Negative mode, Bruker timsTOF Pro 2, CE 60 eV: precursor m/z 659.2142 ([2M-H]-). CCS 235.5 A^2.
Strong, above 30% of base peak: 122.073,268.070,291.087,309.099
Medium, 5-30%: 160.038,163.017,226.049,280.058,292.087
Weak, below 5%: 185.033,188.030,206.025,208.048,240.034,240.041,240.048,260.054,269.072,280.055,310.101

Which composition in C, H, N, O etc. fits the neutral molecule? C14H14F4N4O
Main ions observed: 268.070 C12H9F3N3O-; 226.049 C11H7F3NO-; 160.038 C7H5F3N-; 122.073 C6H8N3-
Calculate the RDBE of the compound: 8
Inferred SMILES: CCC(NC(=O)c1cccc(C(F)(F)F)c1F)c1nc(C)n[nH]1
